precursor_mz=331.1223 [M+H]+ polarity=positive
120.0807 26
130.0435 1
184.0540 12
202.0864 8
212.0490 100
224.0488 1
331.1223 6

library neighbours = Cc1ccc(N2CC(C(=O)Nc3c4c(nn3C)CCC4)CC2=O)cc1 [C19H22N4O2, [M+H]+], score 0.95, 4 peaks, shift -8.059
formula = C16H18N4O2S
fragments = 212.0490 C8H10N3O2S+; 184.0540 C7H10N3OS+; 120.0807 C8H10N+
name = N-(5-ethyl-1,3,4-thiadiazol-2-yl)-1-(3-methylphenyl)-5-oxopyrrolidine-3-carboxamide
smiles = O=C(Nc1nnc(CC)s1)C1CC(=O)N(c2cccc(C)c2)C1
instrument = Orbitrap ID-X
collision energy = 20% (normalized)
